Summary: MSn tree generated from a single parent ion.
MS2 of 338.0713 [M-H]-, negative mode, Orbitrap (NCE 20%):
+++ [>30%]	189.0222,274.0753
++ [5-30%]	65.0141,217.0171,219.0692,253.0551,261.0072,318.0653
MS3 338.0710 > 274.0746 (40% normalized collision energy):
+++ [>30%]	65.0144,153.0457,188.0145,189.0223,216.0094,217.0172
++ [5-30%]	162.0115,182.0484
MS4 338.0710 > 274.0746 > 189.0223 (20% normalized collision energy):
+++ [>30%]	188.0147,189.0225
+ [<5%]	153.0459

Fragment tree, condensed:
C15H14ClFN3O3- -(CHFO2)-> C14H13ClN3O-
{"formula": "C15H15ClFN3O3", "smiles": "CCCN(Cc1c(F)cccc1Cl)C(=O)c1cc(C(=O)O)[nH]n1"}
